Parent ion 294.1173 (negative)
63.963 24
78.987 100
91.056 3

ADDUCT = [M-H]-
FORMULA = C15H21NO3S
FRAGMENTS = 91.056 C7H7-, 78.987 CH3O2S-, 63.963 O2S-
GROUPS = amide, sulfone, benzene ring
SMILES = CS(=O)(=O)CCC(=O)NC(Cc1ccccc1)C1CC1
INSTRUMENT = Bruker timsTOF Pro 2
COLLISION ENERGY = 40 eV
CCS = 170.3
